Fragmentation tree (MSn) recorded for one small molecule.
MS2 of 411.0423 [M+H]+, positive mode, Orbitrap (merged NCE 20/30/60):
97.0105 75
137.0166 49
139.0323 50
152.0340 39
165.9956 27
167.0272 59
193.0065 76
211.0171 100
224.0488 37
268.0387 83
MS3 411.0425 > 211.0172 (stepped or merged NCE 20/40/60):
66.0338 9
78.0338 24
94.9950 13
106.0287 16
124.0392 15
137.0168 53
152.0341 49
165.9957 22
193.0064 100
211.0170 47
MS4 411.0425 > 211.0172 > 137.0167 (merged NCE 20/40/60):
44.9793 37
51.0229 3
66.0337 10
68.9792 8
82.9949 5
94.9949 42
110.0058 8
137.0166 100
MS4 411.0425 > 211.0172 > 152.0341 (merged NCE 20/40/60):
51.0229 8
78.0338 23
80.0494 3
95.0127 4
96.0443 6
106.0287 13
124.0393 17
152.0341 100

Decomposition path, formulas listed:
C15H15N4O6S2+ -(C7H8N2O3S)-> C8H7N2O3S+ -(C2H2O3)-> C6H5N2S+
C15H15N4O6S2+ -(C7H8N2O3S)-> C8H7N2O3S+ -(CHNS)-> C7H6NO3+
{"formula": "C15H14N4O6S2", "class": "Lactams / Beta lactams", "smiles": "Nc1nc(C(=CCC(=O)O)C(=O)NC2C(=O)N3C(C(=O)O)=CCSC23)cs1", "name": "ceftibuten"}
